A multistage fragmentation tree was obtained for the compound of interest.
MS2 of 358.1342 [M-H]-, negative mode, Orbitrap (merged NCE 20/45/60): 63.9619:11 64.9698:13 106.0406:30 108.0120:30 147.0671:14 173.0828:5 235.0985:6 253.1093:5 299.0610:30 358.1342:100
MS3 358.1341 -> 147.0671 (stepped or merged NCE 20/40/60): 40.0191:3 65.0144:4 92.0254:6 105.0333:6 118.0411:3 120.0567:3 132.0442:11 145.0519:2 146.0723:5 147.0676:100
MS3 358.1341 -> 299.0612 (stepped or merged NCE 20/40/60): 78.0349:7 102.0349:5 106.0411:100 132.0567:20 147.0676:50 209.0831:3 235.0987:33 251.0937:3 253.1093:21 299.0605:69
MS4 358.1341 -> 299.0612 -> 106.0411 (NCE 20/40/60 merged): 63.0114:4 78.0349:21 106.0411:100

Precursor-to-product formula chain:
C17H20N5O2S- -(C10H13NO2S)-> C7H7N4-
C17H20N5O2S- -(C3H9N)-> C14H11N4O2S-
1. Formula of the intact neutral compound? C17H21N5O2S
2. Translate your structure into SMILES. Cc1cc2c(NC(C)c3cccc(S(=O)(=O)N(C)C)c3)nccn2n1
